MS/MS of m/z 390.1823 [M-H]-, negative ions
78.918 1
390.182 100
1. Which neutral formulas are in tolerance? C23H25N3O3 (0.0 ppm), C15H27ClFN7O2 (-0.8 ppm), C12H30FN5O6S (-1.3 ppm), C17H26N7O2P (+2.6 ppm), C22H30ClNO3 (-4.7 ppm); 37 CHNOPSFCl formulas within 5 ppm
2. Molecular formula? C23H25N3O3
3. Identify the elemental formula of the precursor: C23H24N3O3-
4. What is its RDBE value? 13
5. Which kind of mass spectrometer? Orbitrap ID-X
6. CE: NCE 20%
